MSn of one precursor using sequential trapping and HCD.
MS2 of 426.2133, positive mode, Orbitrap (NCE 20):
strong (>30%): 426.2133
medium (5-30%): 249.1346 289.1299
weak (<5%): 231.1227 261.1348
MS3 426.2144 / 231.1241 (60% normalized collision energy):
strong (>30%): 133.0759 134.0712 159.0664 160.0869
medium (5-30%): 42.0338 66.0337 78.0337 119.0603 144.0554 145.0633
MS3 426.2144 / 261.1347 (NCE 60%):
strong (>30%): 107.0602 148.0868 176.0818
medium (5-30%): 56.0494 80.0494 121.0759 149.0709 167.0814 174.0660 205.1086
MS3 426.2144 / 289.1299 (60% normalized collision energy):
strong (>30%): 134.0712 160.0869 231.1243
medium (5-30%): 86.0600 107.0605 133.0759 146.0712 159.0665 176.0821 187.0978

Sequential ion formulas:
C22H28N5O4+, minus C10H13NO3 gives C12H15N4O+
C22H28N5O4+, minus C9H11NO2 gives C13H17N4O2+
C22H28N5O4+, minus C8H11NO gives C14H17N4O3+
- Precursor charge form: [M+H]+
- Molecular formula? C22H27N5O4
- Best-matching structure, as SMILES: CCOc1ccc(NC(=O)Cn2c(N3CCOCC3)nc3cc(C)n(C)c3c2=O)cc1
- What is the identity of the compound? 2-[5,6-DIMETHYL-2-(MORPHOLIN-4-YL)-4-OXO-3H,4H,5H-PYRROLO[3,2-D]PYRIMIDIN-3-YL]-N-(4-ETHOXYPHENYL)ACETAMIDE
